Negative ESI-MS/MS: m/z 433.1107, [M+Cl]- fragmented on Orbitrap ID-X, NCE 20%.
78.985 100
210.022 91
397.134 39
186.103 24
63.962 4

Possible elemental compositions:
C20H22N4O3S (+0.1 ppm), C17H26ClF3N2OS (+1.6 ppm), C15H17F3N8O2 (-3.4 ppm), C19H27ClN2O3S (-4.5 ppm); 73 CHNOPSFCl formulas within 5 ppm
Molecular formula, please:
C20H22N4O3S
Assign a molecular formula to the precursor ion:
C20H22ClN4O3S-
Which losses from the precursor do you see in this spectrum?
ClH (hydrogen chloride) to 397.134
Structure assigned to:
3-(1,3-dimethyl-4-phenyl-1H-pyrazol-5-yl)-1-[4-(methanesulfonylmethyl)phenyl]urea
Putative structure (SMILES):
Cc1nn(C)c(NC(=O)Nc2ccc(CS(C)(=O)=O)cc2)c1-c1ccccc1
